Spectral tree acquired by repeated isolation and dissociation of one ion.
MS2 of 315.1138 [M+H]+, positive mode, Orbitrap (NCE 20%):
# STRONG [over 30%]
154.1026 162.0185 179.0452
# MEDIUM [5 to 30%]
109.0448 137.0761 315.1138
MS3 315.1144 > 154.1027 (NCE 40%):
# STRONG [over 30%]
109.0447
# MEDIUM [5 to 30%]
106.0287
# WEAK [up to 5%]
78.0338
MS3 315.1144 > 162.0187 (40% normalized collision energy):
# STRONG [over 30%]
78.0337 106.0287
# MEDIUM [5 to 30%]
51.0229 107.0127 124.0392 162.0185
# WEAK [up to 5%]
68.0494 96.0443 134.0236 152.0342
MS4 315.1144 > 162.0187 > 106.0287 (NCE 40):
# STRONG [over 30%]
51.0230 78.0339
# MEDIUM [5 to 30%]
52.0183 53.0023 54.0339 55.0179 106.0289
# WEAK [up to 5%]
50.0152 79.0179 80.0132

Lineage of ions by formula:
C17H16FN2O3+ -(C8H3NO3)-> C9H13FN+
C17H16FN2O3+ -(C9H12FN)-> C8H4NO3+ -(C2O2)-> C6H4NO+
Formula	C17H15FN2O3
Smiles	O=c1[nH]c2cccc(C(=O)NCC(C)c3cccc(F)c3)c2o1
